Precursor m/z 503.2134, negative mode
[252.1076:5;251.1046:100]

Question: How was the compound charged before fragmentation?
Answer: [2M-H]-
Question: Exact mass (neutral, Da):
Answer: 252.1110
Question: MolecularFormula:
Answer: C12H16N2O4
Question: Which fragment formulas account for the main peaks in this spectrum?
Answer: 251.1046 C12H15N2O4-
Question: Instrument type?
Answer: Bruker timsTOF Pro 2
Question: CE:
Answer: 20 eV
Question: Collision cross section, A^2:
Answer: 210.9
